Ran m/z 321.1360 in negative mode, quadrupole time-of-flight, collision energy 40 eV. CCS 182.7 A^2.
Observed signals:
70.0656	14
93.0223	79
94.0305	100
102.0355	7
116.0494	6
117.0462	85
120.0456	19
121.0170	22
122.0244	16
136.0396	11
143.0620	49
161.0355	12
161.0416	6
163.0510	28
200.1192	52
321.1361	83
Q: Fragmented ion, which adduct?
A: [M-H]-
Q: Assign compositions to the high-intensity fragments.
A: 200.1192 C12H14N3-, 163.0510 C8H7N2O2-, 143.0620 C9H7N2-, 117.0462 C7H5N2-, 94.0305 C5H4NO-
Q: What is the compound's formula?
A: C18H18N4O2
Q: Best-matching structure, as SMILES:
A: N#Cc1ccccc1N1CCCN(C(=O)c2ccc(O)nc2)CC1
